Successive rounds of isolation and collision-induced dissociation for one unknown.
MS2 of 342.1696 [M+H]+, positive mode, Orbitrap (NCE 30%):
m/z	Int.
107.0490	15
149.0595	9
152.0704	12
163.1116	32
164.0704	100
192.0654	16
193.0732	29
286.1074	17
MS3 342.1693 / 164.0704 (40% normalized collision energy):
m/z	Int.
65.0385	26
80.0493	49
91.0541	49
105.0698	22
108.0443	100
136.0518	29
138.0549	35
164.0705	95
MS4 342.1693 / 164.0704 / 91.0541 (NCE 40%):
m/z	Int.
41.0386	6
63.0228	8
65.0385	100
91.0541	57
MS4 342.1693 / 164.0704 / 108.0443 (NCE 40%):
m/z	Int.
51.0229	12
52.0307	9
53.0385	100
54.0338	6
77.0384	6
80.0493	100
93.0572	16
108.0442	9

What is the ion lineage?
C20H24NO4+, minus C11H14O2 gives C9H10NO2+, minus C2H3NO2 gives C7H7+
C20H24NO4+, minus C11H14O2 gives C9H10NO2+, minus C3H4O gives C6H6NO+
Question: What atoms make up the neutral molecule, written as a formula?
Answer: C20H23NO4
Question: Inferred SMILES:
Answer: CCC(C)c1ccc(OCC(=O)Nc2ccc3c(c2)OCCO3)cc1
